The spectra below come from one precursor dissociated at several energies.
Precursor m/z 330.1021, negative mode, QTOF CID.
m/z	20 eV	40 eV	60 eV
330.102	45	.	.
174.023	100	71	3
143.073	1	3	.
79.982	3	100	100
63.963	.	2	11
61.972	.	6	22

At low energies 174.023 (C6H8NO3S-) dominates the spectrum; 79.982 (H2NO2S-) does so at high energies.
adduct	[M-H]-
fragments	174.023 C6H8NO3S-; 79.982 H2NO2S-; 63.963 O2S-; 61.972 NOS-
formula	C14H21NO6S
smiles	Cc1cc(S(=O)(=O)NCC(C(=O)O)C2CCOCC2)c(C)o1
name	3-(2,5-dimethylfuran-3-sulfonamido)-2-(oxan-4-yl)propanoic acid
